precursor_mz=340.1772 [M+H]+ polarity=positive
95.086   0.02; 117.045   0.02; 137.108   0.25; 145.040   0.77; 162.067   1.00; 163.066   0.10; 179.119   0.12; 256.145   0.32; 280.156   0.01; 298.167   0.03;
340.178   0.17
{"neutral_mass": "339.1695", "formula": "C18H21N5O2", "groups": "amide; pyrimidine", "smiles": "Cc1nc(C2(NC(=O)c3cc4cccn4cn3)CCCCCC2)no1", "name": "N-[1-(5-methyl-1,2,4-oxadiazol-3-yl)cycloheptyl]pyrrolo[1,2-c]pyrimidine-3-carboxamide", "instrument": "Bruker timsTOF Pro 2", "collision_energy": "20 eV", "ccs": "181.2"}
